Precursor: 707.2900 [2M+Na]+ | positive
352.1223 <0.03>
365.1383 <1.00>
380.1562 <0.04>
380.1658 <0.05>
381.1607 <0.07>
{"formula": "C18H19FN4O2", "fragments": "365.1383 C18H19FN4NaO2+", "groups": "amide; benzene ring; pyrimidine; aryl fluoride", "smiles": "CC(C)(C)c1ncc(NC(=O)C(=O)N2CCc3cccc(F)c32)cn1", "instrument": "Bruker timsTOF Pro 2", "collision_energy": "stepped 20/40/60 eV", "ccs": "264.9"}
